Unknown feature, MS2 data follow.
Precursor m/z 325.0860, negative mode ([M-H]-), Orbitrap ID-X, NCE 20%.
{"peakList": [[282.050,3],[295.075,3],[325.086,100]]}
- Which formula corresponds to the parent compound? C17H15ClN4O
- Calculate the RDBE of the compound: 12
- What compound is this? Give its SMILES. OCCNc1nc(-c2ccccc2)nnc1-c1ccc(Cl)cc1
